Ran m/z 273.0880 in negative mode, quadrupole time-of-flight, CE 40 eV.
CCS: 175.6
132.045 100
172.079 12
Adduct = [M-H]-
Formula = C14H14N2O4
Smiles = Cc1ccc2oc(C(=O)N3CCCC3C(=O)O)cc2n1
